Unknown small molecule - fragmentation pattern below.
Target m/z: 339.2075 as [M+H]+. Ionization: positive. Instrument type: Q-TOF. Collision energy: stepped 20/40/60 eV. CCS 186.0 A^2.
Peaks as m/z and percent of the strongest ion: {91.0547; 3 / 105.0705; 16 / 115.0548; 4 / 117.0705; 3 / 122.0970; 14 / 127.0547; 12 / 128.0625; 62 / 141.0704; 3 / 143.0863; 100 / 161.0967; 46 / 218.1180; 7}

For [M+H]+ the neutral molecule weighs 339.2075 - 1.0073 = 338.2002.
Against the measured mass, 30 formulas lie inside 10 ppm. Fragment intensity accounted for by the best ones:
C18H27FN2O3 -1.0 ppm, 94%
C21H26N2O2 +2.4 ppm, 100%
C16H27ClN6 +4.9 ppm, 94%
C14H23FN8O +6.9 ppm, 100%
C18H30N2O2S -7.6 ppm, 94%
Parsimony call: C21H26N2O2 (+2.4 ppm, RDBE 10) beats C14H23FN8O, which covers the fragments equally but needs more heteroatom kinds.
My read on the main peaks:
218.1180 C13H16NO2+, loss of C8H11N
161.0967 C11H13O+, loss of C10H14N2O
143.0863 C11H11+, loss of C10H16N2O2
128.0625 C10H8+, loss of C11H19N2O2
127.0547 C10H7+, loss of C11H20N2O2
122.0970 C8H12N+, loss of C13H15NO2
115.0548 C9H7+, loss of C12H20N2O2
105.0705 C8H9+, loss of C13H18N2O2
91.0547 C7H7+, loss of C14H20N2O2; benzyl/tropylium
Suggested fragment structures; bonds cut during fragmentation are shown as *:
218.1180 *C(=O)CNC(=O)c1ccccc1CC(C)C
161.0967 *C(=O)c1ccccc1CC(C)C
122.0970 *NCCc1ccccc1
105.0705 *CCc1ccccc1
In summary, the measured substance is C(C)(C)Cc1ccccc1C(=O)NCC(=O)NCCc1ccccc1, of composition C21H26N2O2.
